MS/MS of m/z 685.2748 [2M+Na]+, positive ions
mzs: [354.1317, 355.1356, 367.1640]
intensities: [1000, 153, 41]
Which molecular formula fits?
C18H21NO5
Assigned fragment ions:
354.1317 C18H21NNaO5+
Instrument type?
Bruker timsTOF Pro 2
CE:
20 eV
CCS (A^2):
258.0
